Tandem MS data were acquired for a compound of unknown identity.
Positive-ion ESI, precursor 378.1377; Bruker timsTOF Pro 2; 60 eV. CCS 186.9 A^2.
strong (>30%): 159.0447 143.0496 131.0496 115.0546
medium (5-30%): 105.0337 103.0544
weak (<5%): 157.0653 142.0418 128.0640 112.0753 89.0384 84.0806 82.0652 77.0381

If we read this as [M+H]+, the neutral should be 378.1377 - 1.0073 = 377.1304 Da.
The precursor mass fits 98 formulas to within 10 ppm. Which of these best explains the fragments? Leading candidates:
C17H17F2N5O3 +1.3 ppm, 100%
C20H19N5OS -1.6 ppm, 100%
C14H22Cl2FN7 +1.7 ppm, 100%
C19H23NO5S +1.9 ppm, 100%
Explained-intensity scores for C19H23NO5S and C17H17F2N5O3 are indistinguishable; the molecular formula is C19H23NO5S (+1.9 ppm, RDBE 9).
Consistent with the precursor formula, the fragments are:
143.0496 C10H7O+, loss of C9H17NO4S
115.0546 C9H7+, loss of C10H17NO5S
82.0652 C5H8N+, loss of C14H16O5S
77.0381 C6H5+, loss of C13H19NO5S; phenyl
Rough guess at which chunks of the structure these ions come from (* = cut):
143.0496 *Oc1ccc(*)c2ccccc12
82.0652 *C1CCN(*)CC1
Match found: C19H23NO5S / c1(S(=O)(=O)N2CCC(C(=O)O)CC2)ccc(OCCC)c2ccccc12
